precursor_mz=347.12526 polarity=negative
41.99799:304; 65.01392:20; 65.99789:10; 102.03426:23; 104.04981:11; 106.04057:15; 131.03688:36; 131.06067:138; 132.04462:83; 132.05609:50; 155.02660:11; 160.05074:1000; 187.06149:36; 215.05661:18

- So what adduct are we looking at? [M-H]-
- Molecule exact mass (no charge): 348.1335
- Which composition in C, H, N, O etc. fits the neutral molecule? C18H16N6O2
- What's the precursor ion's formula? C18H15N6O2-
- Name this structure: 7-[(1-methyl-1H-indazol-3-yl)carbonyl]-5,6,7,8-tetrahydropyrazolo[1,5-a]pyrido[4,3-d]pyrimidin-9(1H)-one
- Structure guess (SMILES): Cn1nc(C(=O)N2CCc3nc4cc[nH]n4c(=O)c3C2)c2ccccc21
- MS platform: Orbitrap ID-X
- Which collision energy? NCE 60%
